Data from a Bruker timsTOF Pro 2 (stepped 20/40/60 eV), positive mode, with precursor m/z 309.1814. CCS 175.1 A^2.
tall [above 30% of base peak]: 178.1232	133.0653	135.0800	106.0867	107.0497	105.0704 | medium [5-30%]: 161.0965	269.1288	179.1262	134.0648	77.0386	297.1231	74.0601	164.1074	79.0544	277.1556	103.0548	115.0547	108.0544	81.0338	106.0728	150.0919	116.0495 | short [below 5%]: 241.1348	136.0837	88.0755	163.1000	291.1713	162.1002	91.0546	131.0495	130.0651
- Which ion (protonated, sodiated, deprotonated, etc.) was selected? [M+H]+
- MolecularFormula: C16H24N2O4
- Exercise: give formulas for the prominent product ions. 178.1232 C11H16NO+; 161.0965 C11H13O+; 135.0800 C9H11O+; 133.0653 C9H9O+; 107.0497 C7H7O+; 106.0867 C4H12NO2+; 105.0704 C8H9+; 77.0386 C6H5+
- Identify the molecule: 1-[(1R,2S)-2-(4-ethoxyphenyl)cyclopropyl]-3-[(2S)-1-hydroxy-3-methoxypropan-2-yl]urea
- SMILES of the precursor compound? CCOc1ccc(C2CC2NC(=O)NC(CO)COC)cc1
